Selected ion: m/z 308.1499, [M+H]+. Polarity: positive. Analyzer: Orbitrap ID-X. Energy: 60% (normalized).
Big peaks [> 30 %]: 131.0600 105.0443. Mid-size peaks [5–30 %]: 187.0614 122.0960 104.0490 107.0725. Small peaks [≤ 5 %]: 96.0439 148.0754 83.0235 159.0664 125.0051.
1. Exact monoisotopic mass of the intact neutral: 307.1433
2. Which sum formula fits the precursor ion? C17H18N5O+
3. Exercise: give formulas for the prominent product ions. 187.0614 C9H7N4O+; 122.0960 C8H12N+; 107.0725 C7H9N+; 104.0490 C7H6N+
4. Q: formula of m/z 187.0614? C9H7N4O+
5. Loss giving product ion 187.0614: C8H11N
6. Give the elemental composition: C17H17N5O
7. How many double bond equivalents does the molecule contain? 12
8. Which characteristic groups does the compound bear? amide, benzene ring, pyridine
9. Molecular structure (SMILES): c1(-c2n[nH]c(CC(=O)Nc3cc(C)cc(C)c3)n2)ccccn1
10. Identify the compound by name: N~1~-(3,5-DIMETHYLPHENYL)-2-[3-(2-PYRIDYL)-1H-1,2,4-TRIAZOL-5-YL]ACETAMIDE
